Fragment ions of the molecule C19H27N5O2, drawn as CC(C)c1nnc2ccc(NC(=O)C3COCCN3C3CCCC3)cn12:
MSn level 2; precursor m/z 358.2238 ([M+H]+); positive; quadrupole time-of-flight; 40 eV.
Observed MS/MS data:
86.0609 29 C4H8NO+
108.0565 23
154.1234 76 C9H16NO+
177.1143 100 C9H13N4+
358.2248 4 C19H28N5O2+
